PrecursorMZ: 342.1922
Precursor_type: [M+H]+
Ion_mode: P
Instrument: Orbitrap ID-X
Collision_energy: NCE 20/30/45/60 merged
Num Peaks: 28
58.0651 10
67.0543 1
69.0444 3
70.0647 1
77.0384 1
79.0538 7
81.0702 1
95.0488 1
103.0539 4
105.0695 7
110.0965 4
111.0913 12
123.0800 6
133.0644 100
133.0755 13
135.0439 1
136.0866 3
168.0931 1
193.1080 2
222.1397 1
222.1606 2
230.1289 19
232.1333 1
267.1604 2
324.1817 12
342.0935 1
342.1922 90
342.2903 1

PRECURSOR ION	C18H24N5O2+
FRAGMENTS	324.1817 C18H22N5O+, 133.0644 C9H9O+, 105.0695 C8H9+, 103.0539 C8H7+, 79.0538 C6H7+, 58.0651 C3H8N+
NEUTRAL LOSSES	H2O (water) to 324.1817
FORMULA	C18H23N5O2
GROUPS	amide, methoxy, aniline nitrogen, benzene ring, pyrrolidine
SMILES	CCc1ccc(C(=O)NCc2nc(OC)nc(N3CCCC3)n2)cc1
